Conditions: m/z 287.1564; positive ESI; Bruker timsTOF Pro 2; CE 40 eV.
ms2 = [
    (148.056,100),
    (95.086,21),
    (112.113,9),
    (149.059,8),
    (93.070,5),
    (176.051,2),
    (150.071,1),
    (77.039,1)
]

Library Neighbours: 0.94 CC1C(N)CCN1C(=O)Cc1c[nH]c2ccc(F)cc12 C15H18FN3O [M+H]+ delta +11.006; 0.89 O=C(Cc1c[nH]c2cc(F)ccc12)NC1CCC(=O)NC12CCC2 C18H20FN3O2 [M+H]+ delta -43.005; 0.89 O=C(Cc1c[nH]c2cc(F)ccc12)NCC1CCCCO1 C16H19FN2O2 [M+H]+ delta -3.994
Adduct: [M+H-H2O]+
Candidate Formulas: C17H21FN2O2 (+3.2 ppm), C12H24N4O3S (+9.1 ppm), C22H21F (-10.0 ppm); 26 CHNOPSFCl formulas within 10 ppm
Formula: C17H21FN2O2
Fragments: 148.056 C9H7FN+, 112.113 C7H14N+, 95.086 C7H11+
Smiles: O=C(Cc1c[nH]c2ccc(F)cc12)NCC1(O)CCCCC1
Name: 2-(5-fluoro-1H-indol-3-yl)-N-[(1-hydroxycyclohexyl)methyl]acetamide
